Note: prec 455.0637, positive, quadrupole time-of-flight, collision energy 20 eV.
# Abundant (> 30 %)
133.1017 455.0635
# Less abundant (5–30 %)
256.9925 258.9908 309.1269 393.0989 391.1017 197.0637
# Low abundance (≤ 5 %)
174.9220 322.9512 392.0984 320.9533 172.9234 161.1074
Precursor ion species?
[M+H]+
Which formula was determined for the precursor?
C19H24BrN2O4S+
m/z 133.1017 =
C10H13+
Assigned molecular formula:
C19H23BrN2O4S
From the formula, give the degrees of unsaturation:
9
Structure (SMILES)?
Cc1cc(C)c(C)c(S(=O)(=O)N2CCN(C(=O)c3ccc(Br)o3)CC2)c1C
